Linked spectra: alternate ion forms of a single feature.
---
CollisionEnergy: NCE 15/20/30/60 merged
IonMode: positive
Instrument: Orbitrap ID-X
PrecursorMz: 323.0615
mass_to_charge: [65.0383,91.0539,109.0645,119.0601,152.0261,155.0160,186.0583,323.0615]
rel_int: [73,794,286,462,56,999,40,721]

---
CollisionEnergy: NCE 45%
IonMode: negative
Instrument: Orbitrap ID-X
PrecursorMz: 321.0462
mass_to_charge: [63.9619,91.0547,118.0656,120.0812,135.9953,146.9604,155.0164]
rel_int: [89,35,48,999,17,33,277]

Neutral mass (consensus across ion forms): 322.0542 from 323.0615 as [M+H]+; 322.0535 from 321.0462 as [M-H]-
{"formula": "C15H15ClN2O2S", "fragments": "from the [M-H]- precursor, 120.0812 C8H10N-; 118.0656 C8H8N-; 91.0547 C7H7-; 63.9619 O2S-", "smiles": "CN=C(NS(=O)(=O)c1ccc(C)cc1)c1ccc(Cl)cc1"}
